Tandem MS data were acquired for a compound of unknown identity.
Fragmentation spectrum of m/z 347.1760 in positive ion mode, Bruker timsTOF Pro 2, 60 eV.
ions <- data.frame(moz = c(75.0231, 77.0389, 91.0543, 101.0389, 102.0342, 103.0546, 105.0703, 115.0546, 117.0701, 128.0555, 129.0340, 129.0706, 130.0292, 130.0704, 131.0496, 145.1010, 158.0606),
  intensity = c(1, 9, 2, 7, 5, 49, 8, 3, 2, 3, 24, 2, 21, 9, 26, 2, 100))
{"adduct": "[M+H]+", "neutral_mass": "346.1681", "precursor_ion": "C22H23N2O2+", "fragments": "158.0606 C10H8NO+; 131.0496 C9H7O+; 103.0546 C8H7+", "diagnostic_ions": "77.0389 = phenyl", "formula": "C22H22N2O2", "rdbe": "13", "groups": "amide, lactam, benzene ring, pyrrolidine", "smiles": "C=C1c2ccccc2C(=O)N1CC(=O)N1CCCC1c1cccc(C)c1"}
